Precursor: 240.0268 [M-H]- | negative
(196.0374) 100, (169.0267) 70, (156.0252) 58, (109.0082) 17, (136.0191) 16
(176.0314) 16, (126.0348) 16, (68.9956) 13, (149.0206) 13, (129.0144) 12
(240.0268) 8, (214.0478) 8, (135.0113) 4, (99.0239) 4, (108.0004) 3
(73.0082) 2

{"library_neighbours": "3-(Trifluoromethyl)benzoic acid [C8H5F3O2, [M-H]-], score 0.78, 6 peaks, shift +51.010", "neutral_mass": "241.0351", "candidate_formulas": "C6H7ClF3N5 (-0.5 ppm), C14H5F2NO (+0.6 ppm), C7H13FNO3PS (+1.2 ppm), C8H7N3O6 (+2.5 ppm), C11H6F3NO2 (-4.1 ppm); 10 CHNOPSFCl formulas within 5 ppm", "formula": "C11H6F3NO2", "precursor_ion": "C11H5F3NO2-", "fragments": "196.0374 C10H5F3N-, 176.0314 C10H4F2N-, 156.0252 C10H3FN-, 136.0191 C10H2N-, 109.0082 C9H-", "groups": "carboxylic acid, benzene ring, pyridine, trifluoromethyl", "smiles": "O=C(O)c1cncc2c(C(F)(F)F)cccc12", "instrument": "Orbitrap ID-X, MSn scans merged into one pseudo-MS2", "collision_energy": "merged NCE 15/20/30/40/60"}
